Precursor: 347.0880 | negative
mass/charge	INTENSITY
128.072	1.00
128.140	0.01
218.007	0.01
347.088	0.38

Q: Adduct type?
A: [M-H]-
Q: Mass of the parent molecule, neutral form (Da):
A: 348.0944
Q: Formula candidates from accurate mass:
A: C17H17FN2O3S (+2.5 ppm), C15H19F3N2S2 (+3.2 ppm), C8H16F3N6O4P (+8.6 ppm); 109 CHNOPSFCl formulas within 10 ppm
Q: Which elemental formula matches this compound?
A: C17H17FN2O3S
Q: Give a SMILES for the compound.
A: O=C(O)C1CCN(C(=O)Cc2csc(-c3ccc(F)cc3)n2)CC1
Q: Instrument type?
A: Bruker timsTOF Pro 2
Q: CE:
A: 20 eV
Q: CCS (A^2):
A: 189.8
